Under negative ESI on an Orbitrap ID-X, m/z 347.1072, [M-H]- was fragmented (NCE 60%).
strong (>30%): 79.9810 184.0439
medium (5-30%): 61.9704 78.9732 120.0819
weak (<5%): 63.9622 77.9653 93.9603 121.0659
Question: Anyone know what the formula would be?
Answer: C17H20N2O4S
Question: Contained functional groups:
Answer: carboxylic acid, sulfonamide, benzene ring, pyridine
Question: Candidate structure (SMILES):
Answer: c1cc(C)c(S(=O)(=O)NCC(Cc2ccccn2)C(=O)O)cc1C
